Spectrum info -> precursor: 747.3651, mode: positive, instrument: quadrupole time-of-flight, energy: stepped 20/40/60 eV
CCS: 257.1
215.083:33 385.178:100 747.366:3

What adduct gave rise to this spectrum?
[2M+Na]+
What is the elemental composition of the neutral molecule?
C16H30N2O5S
Name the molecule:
3-[(1-methanesulfonylpiperidin-4-yl)(methyl)carbamoyl]-3,5-dimethylhexanoic acid
Deduced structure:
CC(C)CC(C)(CC(=O)O)C(=O)N(C)C1CCN(S(C)(=O)=O)CC1
